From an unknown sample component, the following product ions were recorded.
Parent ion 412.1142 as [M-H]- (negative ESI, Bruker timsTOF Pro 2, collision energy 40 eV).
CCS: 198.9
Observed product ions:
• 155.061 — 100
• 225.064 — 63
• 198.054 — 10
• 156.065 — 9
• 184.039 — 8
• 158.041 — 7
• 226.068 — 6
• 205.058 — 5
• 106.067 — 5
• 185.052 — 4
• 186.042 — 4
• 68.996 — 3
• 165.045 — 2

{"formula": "C19H14F3N7O", "smiles": "Cc1ccccc1-n1ncc(C(=O)Nc2ccc(-n3nccn3)nc2)c1C(F)(F)F", "name": "1-(2-methylphenyl)-N-[6-(2H-1,2,3-triazol-2-yl)pyridin-3-yl]-5-(trifluoromethyl)-1H-pyrazole-4-carboxamide"}
